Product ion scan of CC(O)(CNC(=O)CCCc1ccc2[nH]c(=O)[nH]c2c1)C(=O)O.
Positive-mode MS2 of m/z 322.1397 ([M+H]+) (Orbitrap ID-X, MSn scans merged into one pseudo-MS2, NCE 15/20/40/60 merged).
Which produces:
56.049 137
57.033 45
65.038 77
74.060 407
92.049 58
95.049 33
120.065 421
133.076 39
143.073 40
147.055 578
157.076 42
161.071 140
175.087 50
185.071 137
203.081 999
322.139 107
